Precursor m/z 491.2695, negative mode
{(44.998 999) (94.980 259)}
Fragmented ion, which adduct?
[M+HCOO]-
Candidate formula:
C24H38N4O2S
Structural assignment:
N1(C(=O)c2cc3c(s2)CCC(C(=O)NCCN2CCN(CC)CC2)C3)CCC(C)CC1
Instrument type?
Orbitrap ID-X
Energy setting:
NCE 15%
